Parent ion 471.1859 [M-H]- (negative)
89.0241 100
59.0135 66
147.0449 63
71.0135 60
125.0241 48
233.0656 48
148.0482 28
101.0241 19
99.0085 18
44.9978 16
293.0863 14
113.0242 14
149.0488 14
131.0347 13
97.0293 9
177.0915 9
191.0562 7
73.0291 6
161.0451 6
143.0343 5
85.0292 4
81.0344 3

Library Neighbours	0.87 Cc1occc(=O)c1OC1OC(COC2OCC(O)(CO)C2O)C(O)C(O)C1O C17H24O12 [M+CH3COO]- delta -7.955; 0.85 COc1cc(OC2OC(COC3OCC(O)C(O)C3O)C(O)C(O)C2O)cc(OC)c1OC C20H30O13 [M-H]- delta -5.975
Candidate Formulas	C19H30ClFN8OS (-0.9 ppm), C22H32O11 (-2.7 ppm), C29H29ClN2O2 (+3.0 ppm), C19H26F6N4O3 (+4.8 ppm); 125 CHNOPSFCl formulas within 5 ppm
Formula	C22H32O11
Fragments	147.0449 C9H7O2-; 89.0241 C3H5O3-; 59.0135 C2H3O2-
Diagnostic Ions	113.0242 = hexuronic-acid or hexose ring fragment; 59.0135 = acetate or sugar cross-ring ion
Smiles	CC(C)=CCc1cc(OC2OC(COC3OCC(O)(CO)C3O)C(O)C(O)C2O)ccc1O
Instrument	Orbitrap ID-X
Collision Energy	30% (normalized)
